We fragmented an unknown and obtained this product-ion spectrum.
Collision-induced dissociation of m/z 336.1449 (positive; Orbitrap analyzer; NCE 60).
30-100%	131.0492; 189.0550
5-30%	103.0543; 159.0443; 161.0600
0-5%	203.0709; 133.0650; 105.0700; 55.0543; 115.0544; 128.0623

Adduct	[M+NH4]+
Neutral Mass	318.1103
Precursor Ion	C17H22NO6+
Fragments	189.0550 C11H9O3+; 131.0492 C9H7O+; 103.0543 C8H7+
Formula	C17H18O6
Rdbe	9
Class	Phenylpropanoids and polyketides / Coumarins and derivatives
Np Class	Shikimates and Phenylpropanoids; Coumarins; Simple coumarins
Groups	ester, ketone, methoxy, benzene ring
Name	Hainanmurpanin
Smiles	COc1ccc2ccc(=O)oc2c1C(OC(C)=O)C(=O)C(C)C
Main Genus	Murraya
